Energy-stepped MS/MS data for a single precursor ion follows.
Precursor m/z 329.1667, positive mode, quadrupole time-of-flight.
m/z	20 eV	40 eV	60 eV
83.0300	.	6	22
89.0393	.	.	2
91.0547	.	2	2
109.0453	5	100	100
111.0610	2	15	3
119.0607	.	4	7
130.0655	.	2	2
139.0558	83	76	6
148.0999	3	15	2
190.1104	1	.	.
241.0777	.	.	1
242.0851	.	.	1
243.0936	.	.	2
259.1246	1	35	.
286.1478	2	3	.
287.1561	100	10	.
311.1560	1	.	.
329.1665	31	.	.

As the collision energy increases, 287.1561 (C17H20FN2O+) gives way to 109.0453 (C7H6F+) as the dominant ion.
ADDUCT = [M+H]+
FRAGMENTS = 287.1561 C17H20FN2O+, 259.1246 C15H16FN2O+, 148.0999 C9H12N2+, 139.0558 C8H8FO+, 111.0610 C7H8F+, 109.0453 C7H6F+, 83.0300 C5H4F+
FORMULA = C19H21FN2O2
SMILES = N1(Cc2cc(F)ccc2OC)CCCN(C(C)=O)c2ccccc21
